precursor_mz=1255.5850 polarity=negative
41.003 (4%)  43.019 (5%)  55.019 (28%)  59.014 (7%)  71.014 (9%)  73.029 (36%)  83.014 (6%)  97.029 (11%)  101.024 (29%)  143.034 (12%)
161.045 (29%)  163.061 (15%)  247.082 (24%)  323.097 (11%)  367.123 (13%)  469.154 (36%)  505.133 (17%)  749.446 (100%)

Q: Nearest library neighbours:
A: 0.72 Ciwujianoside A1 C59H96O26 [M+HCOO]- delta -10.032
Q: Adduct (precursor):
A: [M+Cl]-
Q: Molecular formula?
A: C59H96O26
Q: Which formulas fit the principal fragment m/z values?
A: 469.154 C18H29O14-; 161.045 C6H9O5-; 101.024 C4H5O3-; 73.029 C3H5O2-; 55.019 C3H3O-
Q: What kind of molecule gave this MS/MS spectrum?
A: Lipids and lipid-like molecules > Prenol lipids > Terpene glycosides
Q: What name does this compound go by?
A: Anemoside B4
Q: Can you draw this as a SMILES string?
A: C=C(C)C1CCC2(C(=O)OC3OC(COC4OC(CO)C(OC5OC(C)C(O)C(O)C5O)C(O)C4O)C(O)C(O)C3O)CCC3(C)C(CCC4C5(C)CCC(OC6OCC(O)C(O)C6OC6OC(C)C(O)C(O)C6O)C(C)(CO)C5CCC43C)C12
Q: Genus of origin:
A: Pulsatilla
Q: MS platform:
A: Orbitrap ID-X, MSn scans merged into one pseudo-MS2
Q: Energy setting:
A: merged NCE 20/30/40/60
